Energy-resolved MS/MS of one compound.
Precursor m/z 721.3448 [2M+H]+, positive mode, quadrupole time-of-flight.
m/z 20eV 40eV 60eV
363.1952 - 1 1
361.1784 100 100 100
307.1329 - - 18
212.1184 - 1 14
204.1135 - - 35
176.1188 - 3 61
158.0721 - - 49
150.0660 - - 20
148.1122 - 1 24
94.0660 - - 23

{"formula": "C20H20N6O", "smiles": "c1cc(-c2noc(C3CCc4nnn(C5CCC5)c4C3)n2)c2cc[nH]c2c1"}
